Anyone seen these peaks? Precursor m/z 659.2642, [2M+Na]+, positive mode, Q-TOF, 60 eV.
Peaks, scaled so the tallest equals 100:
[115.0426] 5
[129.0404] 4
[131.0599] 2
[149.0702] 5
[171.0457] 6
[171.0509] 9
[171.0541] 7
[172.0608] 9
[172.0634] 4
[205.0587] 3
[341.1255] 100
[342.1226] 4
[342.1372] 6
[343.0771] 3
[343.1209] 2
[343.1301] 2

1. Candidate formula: C20H18N2O2
2. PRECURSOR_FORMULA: C40H36N4NaO4+
3. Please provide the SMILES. O=C(COc1ccccc1-c1ccccc1)NCc1ccccn1
